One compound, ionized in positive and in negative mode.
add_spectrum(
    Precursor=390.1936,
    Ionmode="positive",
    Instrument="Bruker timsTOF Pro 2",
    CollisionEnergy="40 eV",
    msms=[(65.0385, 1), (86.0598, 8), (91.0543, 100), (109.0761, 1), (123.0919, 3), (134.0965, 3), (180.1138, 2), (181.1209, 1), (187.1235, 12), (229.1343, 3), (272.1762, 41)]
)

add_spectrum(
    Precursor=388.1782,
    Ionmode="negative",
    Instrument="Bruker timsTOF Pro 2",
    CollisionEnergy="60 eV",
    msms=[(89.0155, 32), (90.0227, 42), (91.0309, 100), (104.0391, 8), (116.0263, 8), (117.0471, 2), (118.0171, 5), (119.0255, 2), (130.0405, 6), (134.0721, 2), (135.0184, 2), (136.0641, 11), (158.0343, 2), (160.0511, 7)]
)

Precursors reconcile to 389.1863 from 390.1936 as [M+H]+; 389.1855 from 388.1782 as [M-H]-.
Formula	C22H23N5O2
Fragments	from the [M+H]+ precursor, 272.1762 C16H22N3O+, 187.1235 C12H15N2+, 91.0543 C7H7+, 86.0598 C4H8NO+
Smiles	Cc1nn(Cc2ccccc2)c(C)c1C1COCCN1C(=O)c1ccc(C#N)[nH]1
